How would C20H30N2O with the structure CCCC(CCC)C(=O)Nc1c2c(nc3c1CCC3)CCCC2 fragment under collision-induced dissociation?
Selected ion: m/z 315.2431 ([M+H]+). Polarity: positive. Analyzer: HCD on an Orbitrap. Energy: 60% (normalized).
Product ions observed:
Mass Relative
189.1385 1.00
57.0696 0.20
190.1225 0.16
161.1071 0.03
